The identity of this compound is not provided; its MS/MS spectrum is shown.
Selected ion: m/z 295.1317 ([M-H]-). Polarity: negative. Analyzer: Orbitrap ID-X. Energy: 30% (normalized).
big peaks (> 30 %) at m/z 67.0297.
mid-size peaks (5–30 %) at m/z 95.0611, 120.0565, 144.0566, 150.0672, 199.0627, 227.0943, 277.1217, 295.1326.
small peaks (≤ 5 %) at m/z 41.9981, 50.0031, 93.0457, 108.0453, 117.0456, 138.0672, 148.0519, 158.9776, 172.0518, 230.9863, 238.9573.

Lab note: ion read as [M-H]-, so M = 295.1317 + 1.0073 = 296.1390 Da.
Formula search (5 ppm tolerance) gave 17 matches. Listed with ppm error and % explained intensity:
C7H18ClFN10 +0.4 ppm, 83%
C15H16N6O +1.4 ppm, 97%
C12H17FN6O2 -2.5 ppm, 84%
C13H21N4O2P -4.2 ppm, 84%
C14H21ClN4O -4.8 ppm, 80%
Record: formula C15H16N6O; mass accuracy +1.4 ppm; RDBE 11; chosen by fragment support.
Main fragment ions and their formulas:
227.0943 C12H11N4O-, loss of C3H4N2
199.0627 C10H7N4O-, loss of C5H8N2
144.0566 C8H6N3-, loss of C7H9N3O
95.0611 C5H7N2-, loss of C10H8N4O
67.0297 C3H3N2-, loss of C12H12N4O
Substructure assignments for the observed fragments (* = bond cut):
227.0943 *c1ncccc1CNC(=O)c1cc(CC)[nH]n1
199.0627 *C(=O)NCc1cccnc1-n1ccnc1
144.0566 *c1cccnc1-n1ccnc1
95.0611 *c1cc(CC)[nH]n1
Structure: CCc1cc(C(=O)NCc2cccnc2-n2ccnc2)n[nH]1 (C15H16N6O).
